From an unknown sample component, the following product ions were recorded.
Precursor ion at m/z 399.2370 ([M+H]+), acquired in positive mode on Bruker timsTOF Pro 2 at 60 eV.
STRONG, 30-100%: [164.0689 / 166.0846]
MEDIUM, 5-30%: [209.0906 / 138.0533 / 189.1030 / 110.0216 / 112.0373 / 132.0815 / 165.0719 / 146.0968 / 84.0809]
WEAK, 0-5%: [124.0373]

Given [M+H]+, one obtains M = 399.2370 - 1.0073 = 398.2297 Da.
The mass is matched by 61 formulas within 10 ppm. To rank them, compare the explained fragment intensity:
C20H29F3N4O +0.9 ppm, 100%
C15H27FN10O2 -1.3 ppm, 100%
C17H30N6O5 +4.9 ppm, 100%
Both C20H29F3N4O and C17H30N6O5 account for the product ions equally. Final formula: C20H29F3N4O (+0.9 ppm, RDBE 7).
Peak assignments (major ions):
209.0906 C8H12F3N2O+, loss of C12H18N2
189.1030 C11H13N2O+, loss of C9H17F3N2
166.0846 C7H11F3N+, loss of C13H19N3O
164.0689 C7H9F3N+, loss of C13H21N3O
138.0533 C5H7F3N+, loss of C15H23N3O
112.0373 C3H5F3N+, loss of C17H25N3O
110.0216 C3H3F3N+, loss of C17H27N3O
Annotation: CN(c1ccccc1)C1CCN(C(=O)NCC2CCN(CC(F)(F)F)C2)CC1, C20H29F3N4O
